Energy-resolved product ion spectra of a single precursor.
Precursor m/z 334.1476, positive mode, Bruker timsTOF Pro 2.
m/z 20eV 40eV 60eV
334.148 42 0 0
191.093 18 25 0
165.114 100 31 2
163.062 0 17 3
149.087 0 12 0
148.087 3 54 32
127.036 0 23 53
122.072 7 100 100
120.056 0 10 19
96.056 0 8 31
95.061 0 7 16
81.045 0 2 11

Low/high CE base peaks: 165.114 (C8H13N4+) / 122.072 (C6H8N3+).
- How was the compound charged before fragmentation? [M+H]+
- Neutral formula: C16H17F2N5O
- SMILES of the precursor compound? O=C(NCc1ccc(F)c(F)c1)N1CCN(c2cccnn2)CC1
